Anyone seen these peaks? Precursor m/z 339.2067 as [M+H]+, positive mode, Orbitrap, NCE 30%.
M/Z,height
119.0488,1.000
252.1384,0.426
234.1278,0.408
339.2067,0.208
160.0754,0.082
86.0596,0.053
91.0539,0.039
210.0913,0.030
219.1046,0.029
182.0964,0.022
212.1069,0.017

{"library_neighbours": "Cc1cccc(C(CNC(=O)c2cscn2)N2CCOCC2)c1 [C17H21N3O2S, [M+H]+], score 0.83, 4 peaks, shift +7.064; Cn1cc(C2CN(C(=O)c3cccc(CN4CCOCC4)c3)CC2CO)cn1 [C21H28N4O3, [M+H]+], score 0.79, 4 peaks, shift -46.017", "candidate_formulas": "C21H26N2O2 (0.0 ppm), C12H28FN6O2P (-0.3 ppm), C18H30ClF3 (+1.8 ppm), C14H23FN8O (+4.5 ppm); 14 CHNOPSFCl formulas within 5 ppm", "formula": "C21H26N2O2", "smiles": "CC(C)c1ccccc1NC(=O)c1ccc(CN2CCOCC2)cc1", "name": "N-(2-isopropylphenyl)-4-(4-morpholinylmethyl)benzamide"}
